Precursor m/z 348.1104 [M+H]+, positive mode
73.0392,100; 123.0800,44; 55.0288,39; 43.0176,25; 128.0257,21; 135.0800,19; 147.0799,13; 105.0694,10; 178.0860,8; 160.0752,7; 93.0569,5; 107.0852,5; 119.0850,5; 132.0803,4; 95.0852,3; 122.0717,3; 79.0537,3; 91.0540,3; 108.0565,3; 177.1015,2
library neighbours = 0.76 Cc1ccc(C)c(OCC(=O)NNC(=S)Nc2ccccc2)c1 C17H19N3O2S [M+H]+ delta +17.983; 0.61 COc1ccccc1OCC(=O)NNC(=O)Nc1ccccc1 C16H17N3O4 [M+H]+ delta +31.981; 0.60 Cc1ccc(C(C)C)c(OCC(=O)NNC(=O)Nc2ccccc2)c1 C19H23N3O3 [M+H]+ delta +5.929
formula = C17H18ClN3O3
fragments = 128.0257 C6H7ClN+; 123.0800 C8H11O+; 73.0392 C2H5N2O+; 55.0288 C2H3N2+; 43.0176 C2H3O+
smiles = Cc1cccc(OCC(=O)NNC(=O)Nc2cccc(Cl)c2)c1C
instrument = Orbitrap ID-X
collision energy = NCE 60
